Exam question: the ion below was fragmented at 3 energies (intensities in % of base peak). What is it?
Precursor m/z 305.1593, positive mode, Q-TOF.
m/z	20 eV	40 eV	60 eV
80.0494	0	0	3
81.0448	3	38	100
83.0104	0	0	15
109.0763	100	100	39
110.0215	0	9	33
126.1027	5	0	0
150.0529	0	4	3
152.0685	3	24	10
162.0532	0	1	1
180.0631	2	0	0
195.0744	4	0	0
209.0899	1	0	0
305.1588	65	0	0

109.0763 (C6H9N2+) dominates at low energy and 81.0448 (C4H5N2+) at high energy.
Adduct	[M+H]+
Fragments	152.0685 C6H9F3N+; 110.0215 C3H3F3N+; 109.0763 C6H9N2+; 83.0104 C2H2F3+; 81.0448 C4H5N2+
Formula	C13H19F3N4O
Smiles	CCn1ccc(CNC(=O)C2CCN(CC(F)(F)F)C2)n1
